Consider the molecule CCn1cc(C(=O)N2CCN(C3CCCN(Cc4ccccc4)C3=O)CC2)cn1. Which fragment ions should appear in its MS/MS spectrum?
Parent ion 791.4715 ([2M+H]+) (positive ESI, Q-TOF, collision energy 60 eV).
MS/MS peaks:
MAJOR, over 30% at m/z 123.0548 [C6H7N2O+], 160.1112 [C11H14N+], 272.1746 [C16H22N3O+], 353.1982 [C20H25N4O2+], 396.2407 [C22H30N5O2+].
Collision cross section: 275.1
